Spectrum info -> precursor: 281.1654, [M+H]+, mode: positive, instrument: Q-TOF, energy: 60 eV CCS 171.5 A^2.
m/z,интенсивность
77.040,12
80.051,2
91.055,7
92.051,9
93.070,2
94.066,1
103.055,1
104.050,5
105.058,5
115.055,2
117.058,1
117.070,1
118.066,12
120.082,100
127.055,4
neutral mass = 280.1576
precursor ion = C18H21N2O+
fragments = 120.082 C8H10N+; 118.066 C8H8N+; 92.051 C6H6N+; 91.055 C7H7+; 77.040 C6H5+
diagnostic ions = 91.055 = benzyl/tropylium, 77.040 = phenyl
formula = C18H20N2O
rdbe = 10
groups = amide, benzene ring, pyridine
smiles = Cc1cnccc1CCNC(=O)C1CC1c1ccccc1
